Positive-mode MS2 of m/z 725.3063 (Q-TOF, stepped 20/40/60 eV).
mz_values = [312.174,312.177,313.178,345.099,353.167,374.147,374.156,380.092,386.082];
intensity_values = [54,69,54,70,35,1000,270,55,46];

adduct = [2M+Na]+
neutral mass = 351.1583
formula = C20H21N3O3
